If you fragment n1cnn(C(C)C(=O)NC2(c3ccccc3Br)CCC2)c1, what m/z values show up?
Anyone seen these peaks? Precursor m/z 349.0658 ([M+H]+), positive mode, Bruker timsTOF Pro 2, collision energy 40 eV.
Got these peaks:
(208.996,7) C10H10Br+; (156.094,5); (143.086,7); (141.075,5); (130.078,100) C10H10+; (129.070,31) C10H9+; (70.040,10) C2H4N3+
CCS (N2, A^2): 173.2
